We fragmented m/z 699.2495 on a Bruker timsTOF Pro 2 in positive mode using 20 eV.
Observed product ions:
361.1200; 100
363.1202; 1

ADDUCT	[2M+Na]+
FORMULA	C16H22N2O4S
RDBE	7
